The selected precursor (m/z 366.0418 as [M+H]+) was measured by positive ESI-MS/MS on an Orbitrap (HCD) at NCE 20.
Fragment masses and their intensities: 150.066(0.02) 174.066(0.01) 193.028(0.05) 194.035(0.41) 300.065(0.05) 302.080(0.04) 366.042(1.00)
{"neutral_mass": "365.0349", "fragments": "193.028 C8H6ClN4+", "formula": "C14H12ClN5O3S", "rdbe": "11", "smiles": "COc1cncc(S(=O)(=O)Nc2ccn(-c3ncccc3Cl)n2)c1"}
